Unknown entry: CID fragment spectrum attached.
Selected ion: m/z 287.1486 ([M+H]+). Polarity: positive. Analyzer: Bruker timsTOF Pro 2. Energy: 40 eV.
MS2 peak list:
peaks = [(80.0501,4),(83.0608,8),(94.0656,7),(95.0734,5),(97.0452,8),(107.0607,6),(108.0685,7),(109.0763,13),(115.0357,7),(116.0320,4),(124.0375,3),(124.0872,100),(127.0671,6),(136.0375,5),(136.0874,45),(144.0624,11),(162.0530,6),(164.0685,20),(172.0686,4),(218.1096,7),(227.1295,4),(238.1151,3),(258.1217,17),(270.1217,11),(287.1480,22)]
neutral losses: H3N (ammonia) to 270.1217
formula: C13H17F3N4
smiles: Cc1cc(NCC23CNCC2(C(F)(F)F)C3)nc(C)n1
